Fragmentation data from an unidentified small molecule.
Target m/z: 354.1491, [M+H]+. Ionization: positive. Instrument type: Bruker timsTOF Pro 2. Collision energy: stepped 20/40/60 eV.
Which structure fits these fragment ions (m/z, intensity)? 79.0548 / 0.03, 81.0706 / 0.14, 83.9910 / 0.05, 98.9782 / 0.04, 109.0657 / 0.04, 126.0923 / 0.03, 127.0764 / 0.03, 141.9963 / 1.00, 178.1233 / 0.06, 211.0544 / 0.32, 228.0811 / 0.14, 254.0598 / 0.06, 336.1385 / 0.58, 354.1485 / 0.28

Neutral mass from [M+H]+: 354.1491 - 1.0073 = 353.1418 Da.
Formula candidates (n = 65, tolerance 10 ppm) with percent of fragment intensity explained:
C15H21FN5O2P +0.4 ppm, 94%
C14H17F2N7O2 +1.8 ppm, 94%
C16H23N3O4S +2.5 ppm, 100%
C10H24N7O3PS +5.5 ppm, 100%
C13H21F2N3O6 +5.6 ppm, 96%
Tie-break: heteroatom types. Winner C16H23N3O4S (+2.5 ppm, RDBE 7); runner-up C10H24N7O3PS needs more element kinds.
Main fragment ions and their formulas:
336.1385 C16H22N3O3S+, loss of water (H2O)
254.0598 C10H12N3O3S+, loss of C6H12O
228.0811 C9H14N3O2S+, loss of C7H10O2
211.0544 C9H11N2O2S+, loss of C7H13NO2
178.1233 C11H16NO+, loss of C5H8N2O3S
141.9963 C5H4NO2S+, loss of C11H20N2O2
98.9782 C3HNOS+, loss of C13H23N2O3
83.9910 C3H2NS+, loss of C13H22N2O4
81.0706 C6H9+, loss of C10H15N3O4S
Fragment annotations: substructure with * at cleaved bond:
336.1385 *C1CCCCC1C(=O)NC1CC(NC(=O)c2cc(OC)ns2)C1
254.0598 *C(=O)NC1CC(NC(=O)c2cc(OC)ns2)C1
228.0811 *NC1CC(NC(=O)c2cc(OC)ns2)C1
211.0544 *C1CC(NC(=O)c2cc(OC)ns2)C1
Answer: 3-methoxy-N-[(1r,3r)-3-[(1RS,2RS)-2-hydroxycyclohexaneamido]cyclobutyl]-1,2-thiazole-5-carboxamide; C16H23N3O4S; C1(O)CCCCC1C(=O)NC1CC(NC(=O)c2cc(OC)ns2)C1
